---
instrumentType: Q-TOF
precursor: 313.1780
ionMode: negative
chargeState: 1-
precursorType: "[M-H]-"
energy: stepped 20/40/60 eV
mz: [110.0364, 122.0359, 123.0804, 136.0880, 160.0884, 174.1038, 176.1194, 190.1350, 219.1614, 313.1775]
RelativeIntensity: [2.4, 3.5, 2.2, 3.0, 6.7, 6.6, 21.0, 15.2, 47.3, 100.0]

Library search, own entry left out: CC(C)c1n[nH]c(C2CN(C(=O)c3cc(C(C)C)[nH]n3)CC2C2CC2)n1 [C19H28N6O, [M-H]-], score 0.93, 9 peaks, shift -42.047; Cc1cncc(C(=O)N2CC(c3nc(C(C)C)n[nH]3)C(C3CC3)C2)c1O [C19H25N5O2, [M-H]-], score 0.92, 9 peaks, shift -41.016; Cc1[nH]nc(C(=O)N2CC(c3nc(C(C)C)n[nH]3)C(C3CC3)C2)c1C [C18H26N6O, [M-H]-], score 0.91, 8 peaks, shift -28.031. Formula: C16H22N6O. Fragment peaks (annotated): 219.1614 C12H19N4-; 190.1350 C11H16N3-; 176.1194 C10H14N3-; 174.1038 C10H12N3-; 160.0884 C9H10N3-; 122.0359 C5H4N3O-. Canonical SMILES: CC(C)c1n[nH]c(C2CN(C(=O)c3cc[nH]n3)CC2C2CC2)n1.
